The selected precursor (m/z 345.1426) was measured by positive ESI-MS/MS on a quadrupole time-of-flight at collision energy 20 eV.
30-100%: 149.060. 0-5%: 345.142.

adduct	[M+H]+
formula	C16H19F3N2O3
smiles	COc1cc(C(=O)N(C)C2CCN(CC(F)(F)F)C2=O)ccc1C
